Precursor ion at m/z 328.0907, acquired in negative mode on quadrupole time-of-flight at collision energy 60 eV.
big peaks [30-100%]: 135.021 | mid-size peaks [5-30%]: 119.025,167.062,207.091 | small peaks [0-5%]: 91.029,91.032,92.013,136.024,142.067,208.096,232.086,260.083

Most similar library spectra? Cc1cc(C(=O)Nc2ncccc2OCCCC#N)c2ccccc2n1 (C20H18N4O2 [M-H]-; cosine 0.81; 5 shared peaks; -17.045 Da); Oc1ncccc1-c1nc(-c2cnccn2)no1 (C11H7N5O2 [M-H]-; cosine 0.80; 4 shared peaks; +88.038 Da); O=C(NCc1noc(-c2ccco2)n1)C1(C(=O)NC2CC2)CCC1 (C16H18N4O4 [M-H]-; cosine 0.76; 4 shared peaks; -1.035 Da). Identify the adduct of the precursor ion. [M-H]-. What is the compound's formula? C17H13F2N3O2. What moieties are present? amide, benzene ring, pyridine. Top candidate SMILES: Cc1ccc2cc(C(=O)Nc3ncccc3OC(F)F)ccc2n1. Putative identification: N-[3-(difluoromethoxy)pyridin-2-yl]-2-methylquinoline-6-carboxamide.
